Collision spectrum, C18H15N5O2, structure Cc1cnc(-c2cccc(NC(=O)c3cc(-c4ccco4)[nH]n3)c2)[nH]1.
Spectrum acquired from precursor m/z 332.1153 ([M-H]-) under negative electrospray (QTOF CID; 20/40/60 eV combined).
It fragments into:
LARGE (above 30% of base peak): 332.1162	198.0678
MEDIUM (5-30%): 289.1112	172.0890	155.0613	133.0411	92.0145
SMALL (below 5%): 196.0883
CCS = 189.7
